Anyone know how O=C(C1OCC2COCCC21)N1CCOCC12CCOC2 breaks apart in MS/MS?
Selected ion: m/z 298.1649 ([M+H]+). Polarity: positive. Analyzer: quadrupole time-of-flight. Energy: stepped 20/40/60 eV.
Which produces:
79.0547	7
81.0705	6
83.0496	11
97.0652	17
127.0757	34
144.1023	11
172.0971	8
298.1654	100
CCS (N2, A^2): 165.5
